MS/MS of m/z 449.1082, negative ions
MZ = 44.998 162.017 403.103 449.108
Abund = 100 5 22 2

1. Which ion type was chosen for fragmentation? [M+HCOO]-
2. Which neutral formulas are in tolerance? C19H15F3N4O3 (+0.9 ppm), C15H25N4O3PS2 (-1.4 ppm), C23H18FN2O2P (+2.5 ppm), C15H22FN4O4PS (+4.1 ppm), C12H12F4N10O2 (+4.7 ppm); 102 CHNOPSFCl formulas within 5 ppm
3. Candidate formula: C19H15F3N4O3
4. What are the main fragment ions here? 403.103 C19H14F3N4O3-, 162.017 C6H3F3NO-
5. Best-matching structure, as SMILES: O=C(Cn1cnc2ccccc2c1=O)N1CC(Oc2ccnc(C(F)(F)F)c2)C1
6. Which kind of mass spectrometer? Orbitrap ID-X
7. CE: 15% (normalized)
